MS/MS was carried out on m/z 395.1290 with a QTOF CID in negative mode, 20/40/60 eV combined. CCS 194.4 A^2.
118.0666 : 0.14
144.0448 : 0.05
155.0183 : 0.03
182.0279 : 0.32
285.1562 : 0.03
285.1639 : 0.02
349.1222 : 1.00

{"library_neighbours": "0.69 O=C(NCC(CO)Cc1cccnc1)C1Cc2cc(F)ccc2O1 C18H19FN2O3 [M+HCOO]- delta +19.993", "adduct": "[M+HCOO]-", "neutral_mass": "350.1300", "formula": "C17H22N2O4S", "precursor_ion": "C18H23N2O6S-", "neutral_losses": "CH2O2 (formic acid from the adduct) to 349.1222", "smiles": "C=C(C)C1OCCC1CNC(=O)NC1CS(=O)(=O)c2ccccc21"}
